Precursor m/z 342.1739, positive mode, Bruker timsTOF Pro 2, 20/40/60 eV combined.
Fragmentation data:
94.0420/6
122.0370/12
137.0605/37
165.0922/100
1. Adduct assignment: [M+H]+
2. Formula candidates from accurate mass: C17H27NO4S (+1.6 ppm), C12H28ClN5O2S (+4.1 ppm), C13H23N7O2S (+9.5 ppm); 38 CHNOPSFCl formulas within 10 ppm
3. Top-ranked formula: C17H27NO4S
4. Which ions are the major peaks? 165.0922 C10H13O2+; 137.0605 C8H9O2+; 122.0370 C7H6O2+; 94.0420 C6H6O+
5. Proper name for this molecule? 4-[(3-ethoxy-4-methoxyphenyl)methyl]-7,7-dimethyl-1lambda6,4-thiazepane-1,1-dione
6. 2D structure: CCOc1cc(CN2CCC(C)(C)S(=O)(=O)CC2)ccc1OC
